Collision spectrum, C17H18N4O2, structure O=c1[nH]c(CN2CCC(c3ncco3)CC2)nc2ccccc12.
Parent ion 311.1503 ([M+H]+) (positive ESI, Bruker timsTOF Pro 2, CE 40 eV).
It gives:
94.0655 : 0.028; 96.0812 : 0.562; 122.0607 : 0.794; 165.1030 : 1.000
Collision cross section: 173.1
